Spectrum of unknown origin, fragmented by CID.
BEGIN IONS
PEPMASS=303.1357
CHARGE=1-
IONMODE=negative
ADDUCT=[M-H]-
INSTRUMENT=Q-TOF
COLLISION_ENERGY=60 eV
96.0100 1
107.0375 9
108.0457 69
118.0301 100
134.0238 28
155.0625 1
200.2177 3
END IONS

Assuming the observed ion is [M-H]-, M is 303.1357 + 1.0073 = 304.1430 Da.
Only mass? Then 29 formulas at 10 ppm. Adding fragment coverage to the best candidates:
C9H20N8O2S -0.1 ppm, 99%
C16H20N2O4 +2.2 ppm, 99%
C10H21N6O3P +5.6 ppm, 99%
C9H17FN8O3 +7.3 ppm, 99%
C11H18F2N6O2 -9.7 ppm, 99%
Tie-break: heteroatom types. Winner C16H20N2O4 (+2.2 ppm, RDBE 8); runner-up C9H20N8O2S needs more element kinds.
Which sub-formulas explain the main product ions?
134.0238 C7H4NO2-, loss of C9H15NO2
118.0301 C7H4NO-, loss of C9H15NO3
108.0457 C6H6NO-, loss of C10H13NO3
107.0375 C6H5NO-, loss of C10H14NO3
The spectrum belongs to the C16H20N2O4 compound CC1(C)CN(C(=O)CC2Oc3ccccc3NC2=O)CC1O.
